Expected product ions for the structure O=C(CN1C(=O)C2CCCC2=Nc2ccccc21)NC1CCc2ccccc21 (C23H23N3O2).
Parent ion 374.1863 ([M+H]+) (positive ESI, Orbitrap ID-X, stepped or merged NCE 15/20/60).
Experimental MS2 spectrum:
<peaks>
91.0539 = 3
115.0539 = 11
117.0696 = 100
185.1070 = 12
213.1020 = 43
241.0969 = 38
258.1235 = 73
</peaks>
